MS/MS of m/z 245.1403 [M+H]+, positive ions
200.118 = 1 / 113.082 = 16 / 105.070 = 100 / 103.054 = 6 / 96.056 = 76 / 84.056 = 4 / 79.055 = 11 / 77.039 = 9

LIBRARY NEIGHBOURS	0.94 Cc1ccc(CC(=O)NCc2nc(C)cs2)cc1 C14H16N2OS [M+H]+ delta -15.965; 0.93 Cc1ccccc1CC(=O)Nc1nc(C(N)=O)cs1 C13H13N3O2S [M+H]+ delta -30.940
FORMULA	C13H16N4O
NAME	N-[(5-methyl-1H-1,2,4-triazol-3-yl)methyl]-2-(3-methylphenyl)acetamide
SMILES	Cc1cccc(CC(=O)NCc2n[nH]c(C)n2)c1
INSTRUMENT	Bruker timsTOF Pro 2
COLLISION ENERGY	40 eV
CCS	160.4
